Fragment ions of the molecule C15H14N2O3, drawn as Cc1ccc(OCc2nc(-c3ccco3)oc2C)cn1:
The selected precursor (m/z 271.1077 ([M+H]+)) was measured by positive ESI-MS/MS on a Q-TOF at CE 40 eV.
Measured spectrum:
abundant (above 30% of base peak): [110.061]
less abundant (5-30%): [94.030 / 162.056]
low abundance (below 5%): [82.066 / 95.014]
